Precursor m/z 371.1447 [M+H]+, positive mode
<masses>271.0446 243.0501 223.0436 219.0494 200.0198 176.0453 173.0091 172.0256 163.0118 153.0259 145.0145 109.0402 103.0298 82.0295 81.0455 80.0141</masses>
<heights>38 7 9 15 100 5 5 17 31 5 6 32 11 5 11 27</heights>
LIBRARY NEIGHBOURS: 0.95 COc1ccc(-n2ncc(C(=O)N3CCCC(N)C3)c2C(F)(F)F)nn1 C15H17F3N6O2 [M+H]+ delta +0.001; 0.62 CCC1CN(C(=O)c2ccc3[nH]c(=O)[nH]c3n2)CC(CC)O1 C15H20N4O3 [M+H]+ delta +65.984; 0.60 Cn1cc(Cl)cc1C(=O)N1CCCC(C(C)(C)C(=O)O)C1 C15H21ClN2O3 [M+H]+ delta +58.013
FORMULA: C15H17F3N6O2
FRAGMENTS: 271.0446 C10H6F3N4O2+; 243.0501 C9H6F3N4O+; 219.0494 C7H6F3N4O+; 163.0118 C5H2F3N2O+
SMILES: COc1ccc(-n2ncc(C(=O)N3CCCNCC3)c2C(F)(F)F)nn1
INSTRUMENT: Bruker timsTOF Pro 2
COLLISION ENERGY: 60 eV
CCS: 187.2
